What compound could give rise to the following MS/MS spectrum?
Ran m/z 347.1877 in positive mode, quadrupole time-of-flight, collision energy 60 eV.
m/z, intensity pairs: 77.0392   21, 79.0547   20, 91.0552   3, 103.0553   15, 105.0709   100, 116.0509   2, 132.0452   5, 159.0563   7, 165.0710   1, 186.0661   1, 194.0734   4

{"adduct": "[M+H]+", "formula": "C21H22N4O", "smiles": "c1(C(=O)N(Cc2cccc(C)c2)C2CC2)ccccc1Cn1cncn1"}
